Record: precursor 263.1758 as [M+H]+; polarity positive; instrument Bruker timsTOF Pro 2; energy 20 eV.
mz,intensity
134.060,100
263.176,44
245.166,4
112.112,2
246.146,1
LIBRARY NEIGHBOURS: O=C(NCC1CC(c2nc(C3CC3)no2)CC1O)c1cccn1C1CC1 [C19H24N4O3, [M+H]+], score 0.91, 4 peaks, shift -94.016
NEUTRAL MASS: 262.1681
CANDIDATE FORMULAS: C8H22N8S (-1.1 ppm), C15H22N2O2 (+1.5 ppm), C10H23ClN6 (+4.8 ppm), C13H27O3P (-4.8 ppm), C8H19FN8O (+7.4 ppm); 7 CHNOPSFCl formulas within 10 ppm
FORMULA: C15H22N2O2
FRAGMENTS: 245.166 C15H21N2O+, 134.060 C8H8NO+
SMILES: CC(O)C1CCN(C(=O)c2ccc(CN)cc2)CC1
